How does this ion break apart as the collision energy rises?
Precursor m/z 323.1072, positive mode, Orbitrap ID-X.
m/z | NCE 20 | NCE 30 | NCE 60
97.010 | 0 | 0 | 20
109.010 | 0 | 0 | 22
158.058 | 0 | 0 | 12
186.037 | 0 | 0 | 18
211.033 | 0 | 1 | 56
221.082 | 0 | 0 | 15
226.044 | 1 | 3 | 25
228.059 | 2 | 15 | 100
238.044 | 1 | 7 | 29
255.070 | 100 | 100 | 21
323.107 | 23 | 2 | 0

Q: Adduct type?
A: [M+H]+
Q: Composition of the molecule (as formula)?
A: C16H14N6S
Q: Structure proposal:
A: c1cnc2ncnc(NCC(c3ccsc3)n3cccn3)c2c1
